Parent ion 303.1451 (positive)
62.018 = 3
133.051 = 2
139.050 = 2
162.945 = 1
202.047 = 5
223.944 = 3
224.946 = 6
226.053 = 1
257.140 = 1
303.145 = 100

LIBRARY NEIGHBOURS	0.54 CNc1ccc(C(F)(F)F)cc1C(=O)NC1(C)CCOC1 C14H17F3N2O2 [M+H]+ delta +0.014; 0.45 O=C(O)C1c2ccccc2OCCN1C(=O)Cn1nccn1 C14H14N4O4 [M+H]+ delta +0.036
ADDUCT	[M+H]+
CANDIDATE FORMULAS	C15H18N4O3 (-0.2 ppm), C11H23FO8 (+0.4 ppm), C15H26O2S2 (+1.3 ppm), C12H22ClF3N2O (+1.8 ppm); 17 CHNOPSFCl formulas within 5 ppm
FORMULA	C15H18N4O3
PRECURSOR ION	C15H19N4O3+
INSTRUMENT	Orbitrap ID-X
COLLISION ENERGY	NCE 20
